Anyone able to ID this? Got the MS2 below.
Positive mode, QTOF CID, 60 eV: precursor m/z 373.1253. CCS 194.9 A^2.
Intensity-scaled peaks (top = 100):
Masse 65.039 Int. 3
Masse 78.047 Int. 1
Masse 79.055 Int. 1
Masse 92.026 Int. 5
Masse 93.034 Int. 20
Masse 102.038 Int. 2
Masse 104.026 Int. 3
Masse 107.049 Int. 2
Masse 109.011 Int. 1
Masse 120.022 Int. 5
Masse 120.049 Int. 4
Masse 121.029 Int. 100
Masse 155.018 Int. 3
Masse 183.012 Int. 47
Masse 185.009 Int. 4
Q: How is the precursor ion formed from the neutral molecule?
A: [M+H]+
Q: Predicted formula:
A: C16H24N2O4S2
Q: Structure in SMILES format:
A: CC(C)(CNC(=O)c1ccc(S(C)(=O)=O)cc1)N1CCS(=O)CC1
